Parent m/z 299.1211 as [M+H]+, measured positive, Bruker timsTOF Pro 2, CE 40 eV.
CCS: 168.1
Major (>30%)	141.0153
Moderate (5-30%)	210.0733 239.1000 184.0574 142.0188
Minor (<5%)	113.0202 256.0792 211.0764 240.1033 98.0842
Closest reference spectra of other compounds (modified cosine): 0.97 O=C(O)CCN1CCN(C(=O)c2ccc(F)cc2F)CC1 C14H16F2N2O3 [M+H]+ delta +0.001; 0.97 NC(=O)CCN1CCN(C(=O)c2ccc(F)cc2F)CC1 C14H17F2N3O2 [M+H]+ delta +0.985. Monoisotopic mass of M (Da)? 298.1129. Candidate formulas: C16H20ClFO2 (+0.8 ppm), C14H16F2N2O3 (+3.1 ppm), C14H19FN2O2S (-4.4 ppm), C10H15FN8S (+4.6 ppm); 38 CHNOPSFCl formulas within 10 ppm. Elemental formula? C14H16F2N2O3. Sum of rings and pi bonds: 7. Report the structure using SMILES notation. O=C(O)CCN1CCN(C(=O)c2c(F)cccc2F)CC1.
